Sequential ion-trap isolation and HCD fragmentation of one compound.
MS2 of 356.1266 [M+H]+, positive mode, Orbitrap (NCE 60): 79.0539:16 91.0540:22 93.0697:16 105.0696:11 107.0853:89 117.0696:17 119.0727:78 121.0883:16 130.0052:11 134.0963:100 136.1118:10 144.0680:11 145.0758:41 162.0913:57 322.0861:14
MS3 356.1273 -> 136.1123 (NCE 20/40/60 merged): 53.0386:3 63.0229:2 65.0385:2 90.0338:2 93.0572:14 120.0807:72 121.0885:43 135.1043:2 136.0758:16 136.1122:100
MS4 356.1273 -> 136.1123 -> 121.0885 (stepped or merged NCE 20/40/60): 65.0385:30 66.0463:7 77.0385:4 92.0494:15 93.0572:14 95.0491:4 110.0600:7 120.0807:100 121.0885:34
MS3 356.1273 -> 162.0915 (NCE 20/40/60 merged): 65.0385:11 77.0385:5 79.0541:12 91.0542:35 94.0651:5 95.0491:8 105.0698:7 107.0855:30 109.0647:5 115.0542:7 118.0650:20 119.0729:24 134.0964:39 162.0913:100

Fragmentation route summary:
C18H19ClN5O+ -(C9H5ClN4O)-> C9H14N+ -(CH3)-> C8H11N+
C18H19ClN5O+ -(C8H7ClN4)-> C10H12NO+
FORMULA: C18H18ClN5O
NAME: N-[1-(3-chloropyridin-2-yl)-1H-pyrazol-3-yl]-2-methyl-6-(propan-2-yl)pyridine-3-carboxamide
SMILES: Cc1nc(C(C)C)ccc1C(=O)Nc1ccn(-c2ncccc2Cl)n1
